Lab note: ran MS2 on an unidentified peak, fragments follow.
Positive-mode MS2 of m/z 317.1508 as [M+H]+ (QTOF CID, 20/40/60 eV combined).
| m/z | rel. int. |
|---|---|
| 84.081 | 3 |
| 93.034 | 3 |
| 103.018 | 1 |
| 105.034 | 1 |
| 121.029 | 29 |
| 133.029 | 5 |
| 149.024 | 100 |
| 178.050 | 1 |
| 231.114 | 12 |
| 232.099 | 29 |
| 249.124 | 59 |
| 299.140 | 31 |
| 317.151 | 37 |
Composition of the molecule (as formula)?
C17H20N2O4
Identify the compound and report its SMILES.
O=C(O)c1cccc(C(=O)N2CCC(NC(=O)C3CC3)CC2)c1
Identity:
3-(4-cyclopropaneamidopiperidine-1-carbonyl)benzoic acid
